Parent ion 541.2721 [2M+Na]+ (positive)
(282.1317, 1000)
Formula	C12H21NO5
Instrument	Bruker timsTOF Pro 2
Collision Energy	20/40/60 eV combined
Ccs	223.4
